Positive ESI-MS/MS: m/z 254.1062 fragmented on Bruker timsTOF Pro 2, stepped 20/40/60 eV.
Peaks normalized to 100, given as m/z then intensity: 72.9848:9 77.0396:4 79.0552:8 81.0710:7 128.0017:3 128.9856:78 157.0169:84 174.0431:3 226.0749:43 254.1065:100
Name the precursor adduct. [M+H-CH3OH]+
Formula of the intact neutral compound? C13H20ClN3O2
Contained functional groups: amide, methoxy, pyrazole, aryl chloride
SMILES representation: CCn1ncc(Cl)c1C(=O)NC1(CCOC)CCC1
Library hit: 4-chloro-1-ethyl-N-[1-(2-methoxyethyl)cyclobutyl]-1H-pyrazole-5-carboxamide
